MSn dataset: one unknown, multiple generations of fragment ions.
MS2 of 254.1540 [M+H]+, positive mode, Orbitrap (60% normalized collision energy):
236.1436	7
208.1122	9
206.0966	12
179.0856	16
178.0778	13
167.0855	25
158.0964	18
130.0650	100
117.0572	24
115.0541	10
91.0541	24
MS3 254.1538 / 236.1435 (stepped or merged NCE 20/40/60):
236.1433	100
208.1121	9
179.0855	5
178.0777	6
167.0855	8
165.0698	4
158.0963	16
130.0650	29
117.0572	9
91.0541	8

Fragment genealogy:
C17H20NO+, minus H2O gives C17H18N+
- Identify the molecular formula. C17H19NO
- Proposed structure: C1CCC(C(O)(c2ccccc2)c2ccccc2)N1
